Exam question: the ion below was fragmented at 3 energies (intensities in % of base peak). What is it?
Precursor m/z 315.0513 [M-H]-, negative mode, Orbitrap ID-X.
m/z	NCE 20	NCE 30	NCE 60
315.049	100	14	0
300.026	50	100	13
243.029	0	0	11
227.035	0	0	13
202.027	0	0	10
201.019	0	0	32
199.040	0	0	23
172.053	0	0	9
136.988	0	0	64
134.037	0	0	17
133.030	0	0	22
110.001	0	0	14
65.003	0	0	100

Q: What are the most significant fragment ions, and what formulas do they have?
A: 134.037 C8H6O2-, 133.030 C8H5O2-
Q: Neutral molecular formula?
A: C16H12O7
Q: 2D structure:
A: COc1c(O)cc2oc(-c3ccc(O)c(O)c3)cc(=O)c2c1O
Q: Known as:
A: 6-Methoxyluteolin
Q: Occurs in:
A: Salvia rosmarinus, Aloysia citrodora, Tanacetum parthenium, among others
